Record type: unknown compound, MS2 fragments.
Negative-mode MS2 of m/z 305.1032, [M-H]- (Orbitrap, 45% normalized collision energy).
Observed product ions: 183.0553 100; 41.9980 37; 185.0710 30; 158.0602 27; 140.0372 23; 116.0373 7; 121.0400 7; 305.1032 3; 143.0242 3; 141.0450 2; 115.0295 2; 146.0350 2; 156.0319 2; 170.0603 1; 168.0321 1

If [M-H]- is correct, the neutral compound is 305.1032 + 1.0073 = 306.1105 Da.
Within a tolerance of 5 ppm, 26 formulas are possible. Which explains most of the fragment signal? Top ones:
C10H11FN10O +1.1 ppm, 100%
C17H14N4O2 -3.9 ppm, 100%
C8H16FN8O2P -4.3 ppm, 99%
C9H16ClFN8O -4.9 ppm, 96%
Result: C17H14N4O2 (-3.9 ppm, RDBE 13). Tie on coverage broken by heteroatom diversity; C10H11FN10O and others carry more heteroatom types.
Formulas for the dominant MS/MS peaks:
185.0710 C11H9N2O-, loss of C6H4N2O
183.0553 C11H7N2O-, loss of C6H6N2O
158.0602 C10H8NO-, loss of C7H5N3O
140.0372 C9H4N2-, loss of C8H9N2O2
121.0400 C6H5N2O-, loss of C11H8N2O
41.9980 CNO-, loss of C16H13N3O; cyanate
The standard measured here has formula C17H14N4O2 and structure CC(=O)c1ccc2[nH]cc(C=NNC(=O)c3ccncc3)c2c1.
